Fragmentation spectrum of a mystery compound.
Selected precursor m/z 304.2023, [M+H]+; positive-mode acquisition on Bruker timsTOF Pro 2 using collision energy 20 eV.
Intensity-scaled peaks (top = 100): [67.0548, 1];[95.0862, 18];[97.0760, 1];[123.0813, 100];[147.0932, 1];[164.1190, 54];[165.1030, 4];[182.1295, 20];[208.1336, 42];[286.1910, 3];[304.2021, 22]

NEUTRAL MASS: 303.1947
FORMULA: C17H25N3O2
SMILES: Cc1c(C2OCCC2NC(=O)C2=CCCCCC2)cnn1C
